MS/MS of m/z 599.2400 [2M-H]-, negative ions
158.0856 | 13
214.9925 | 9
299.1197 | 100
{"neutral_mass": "300.1222", "formula": "C15H16N4O3", "smiles": "Cc1cc(C(=O)NC2(C(=O)O)CCC2)ccc1-n1cncn1", "instrument": "Bruker timsTOF Pro 2", "collision_energy": "20/40/60 eV combined", "ccs": "248.2"}
